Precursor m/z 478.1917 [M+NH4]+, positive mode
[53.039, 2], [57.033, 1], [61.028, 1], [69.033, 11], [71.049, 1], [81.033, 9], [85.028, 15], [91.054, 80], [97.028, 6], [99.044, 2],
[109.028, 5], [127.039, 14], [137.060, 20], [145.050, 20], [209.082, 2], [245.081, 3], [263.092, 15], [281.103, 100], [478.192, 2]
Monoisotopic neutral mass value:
460.1581
Formulas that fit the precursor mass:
C20H28O12 (-0.4 ppm), C22H31ClFO5P (-0.6 ppm), C21H29FO8S (+2.5 ppm), C17H28N6O5S2 (+3.5 ppm), C21H30Cl2F4O2 (+4.3 ppm); 144 CHNOPSFCl formulas within 5 ppm
Predicted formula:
C20H28O12
Note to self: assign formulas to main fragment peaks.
281.103 C14H17O6+; 263.092 C14H15O5+; 145.050 C6H9O4+; 137.060 C8H9O2+; 127.039 C6H7O3+; 91.054 C7H7+; 85.028 C4H5O2+; 69.033 C4H5O+
Loss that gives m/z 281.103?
C6H15NO6
Key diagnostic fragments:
91.054 = benzyl/tropylium
Rings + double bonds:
7
Structural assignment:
O=C(Cc1ccccc1)OCC1OC(OC2OC(CO)C(O)C(O)C2O)C(O)C(O)C1O
Instrument:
Orbitrap ID-X
Which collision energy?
NCE 15/20/60 merged
